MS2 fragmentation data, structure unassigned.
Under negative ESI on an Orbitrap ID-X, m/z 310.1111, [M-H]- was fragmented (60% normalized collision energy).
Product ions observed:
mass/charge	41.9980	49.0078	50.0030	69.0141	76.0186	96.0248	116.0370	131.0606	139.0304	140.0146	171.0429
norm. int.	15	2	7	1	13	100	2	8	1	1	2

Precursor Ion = C16H13FN5O-
Fragments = 96.0248 C5H3FN-; 76.0186 C5H2N-; 50.0030 C3N-; 41.9980 CNO-
Formula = C16H14FN5O
Rdbe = 12
Smiles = Cn1cc(-c2ncccc2CNC(=O)c2cncc(F)c2)cn1
